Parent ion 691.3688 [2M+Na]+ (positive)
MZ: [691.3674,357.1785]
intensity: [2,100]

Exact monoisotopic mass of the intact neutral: 334.1893. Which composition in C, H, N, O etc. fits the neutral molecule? C18H26N2O4. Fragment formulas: 357.1785 C18H26N2NaO4+. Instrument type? Bruker timsTOF Pro 2. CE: 20 eV. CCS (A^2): 265.3.
